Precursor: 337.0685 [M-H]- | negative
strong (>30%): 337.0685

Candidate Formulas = C15H18N2O3S2 (-0.3 ppm), C16H11FN6S (+2.3 ppm), C12H19O9P (-2.6 ppm), C17H19ClO3S (+4.2 ppm), C16H19O4PS (+4.8 ppm); 54 CHNOPSFCl formulas within 5 ppm
Formula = C15H18N2O3S2
Instrument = Orbitrap ID-X
Collision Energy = 20% (normalized)
